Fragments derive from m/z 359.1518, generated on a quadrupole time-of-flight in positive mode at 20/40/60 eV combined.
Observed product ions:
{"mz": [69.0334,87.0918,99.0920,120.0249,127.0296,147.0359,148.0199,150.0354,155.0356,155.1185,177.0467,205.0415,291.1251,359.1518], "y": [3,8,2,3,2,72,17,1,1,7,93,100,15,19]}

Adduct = [M+H]+
Formula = C18H19FN4O3
Name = 3-[2-(4-cyclopropanecarbonylpiperazin-1-yl)-2-oxoethyl]-5-fluoro-3,4-dihydroquinazolin-4-one
Smiles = O=C(Cn1cnc2cccc(F)c2c1=O)N1CCN(C(=O)C2CC2)CC1
